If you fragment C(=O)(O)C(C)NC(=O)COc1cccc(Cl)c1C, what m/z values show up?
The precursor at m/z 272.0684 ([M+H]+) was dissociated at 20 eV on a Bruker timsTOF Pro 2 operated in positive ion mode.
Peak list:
#m/z | intensidad | asignación
226.064 | 1.00 | C11H13ClNO2+
155.026 | 0.80 | C8H8ClO+
102.055 | 0.22 | C4H8NO2+
125.015 | 0.06 | C7H6Cl+
200.067 | 0.06 | 
74.059 | 0.04 | C3H8NO+
198.070 | 0.04 | C10H13ClNO+
198.065 | 0.03 | 
Ion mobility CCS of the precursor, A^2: 163.0
